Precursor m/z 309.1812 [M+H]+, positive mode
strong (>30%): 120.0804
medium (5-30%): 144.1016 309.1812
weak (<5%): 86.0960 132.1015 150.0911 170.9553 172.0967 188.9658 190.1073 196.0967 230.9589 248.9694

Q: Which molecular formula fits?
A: C16H24N2O4
Q: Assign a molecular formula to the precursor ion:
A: C16H25N2O4+
Q: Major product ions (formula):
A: 144.1016 C7H14NO2+; 120.0804 C8H10N+
Q: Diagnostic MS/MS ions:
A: 86.0960 = leucine/isoleucine immonium
Q: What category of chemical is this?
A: Hybrid peptides
Q: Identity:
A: Bestatin
Q: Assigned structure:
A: CC(C)CC(NC(=O)C(O)C(N)Cc1ccccc1)C(=O)O
Q: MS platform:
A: Orbitrap ID-X
Q: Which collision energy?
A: 20% (normalized)
